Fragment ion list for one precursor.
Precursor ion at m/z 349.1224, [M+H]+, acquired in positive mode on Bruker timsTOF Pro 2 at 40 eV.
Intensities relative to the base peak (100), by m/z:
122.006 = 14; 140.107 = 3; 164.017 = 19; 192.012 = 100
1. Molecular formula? C17H20N2O4S
2. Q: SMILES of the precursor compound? C(=O)(c1ccc2c(c1)NC(=O)CS2)N1CCCCC1CCC(=O)O
